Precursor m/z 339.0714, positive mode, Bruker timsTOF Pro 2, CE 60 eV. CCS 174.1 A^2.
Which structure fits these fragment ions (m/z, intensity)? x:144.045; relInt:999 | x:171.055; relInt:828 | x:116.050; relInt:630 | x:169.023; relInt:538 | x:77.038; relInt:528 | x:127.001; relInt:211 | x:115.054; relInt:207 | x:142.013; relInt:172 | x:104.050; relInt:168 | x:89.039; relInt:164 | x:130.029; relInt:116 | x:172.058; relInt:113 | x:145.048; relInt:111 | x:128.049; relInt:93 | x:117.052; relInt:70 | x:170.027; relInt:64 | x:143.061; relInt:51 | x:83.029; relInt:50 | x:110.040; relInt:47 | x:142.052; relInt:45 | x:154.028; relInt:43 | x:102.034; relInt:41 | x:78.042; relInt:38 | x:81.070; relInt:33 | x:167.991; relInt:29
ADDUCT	[M+H]+
FORMULA	C17H11FN4OS
SMILES	O=C(Nc1nc2ccc(F)cc2s1)c1c[nH]nc1-c1ccccc1
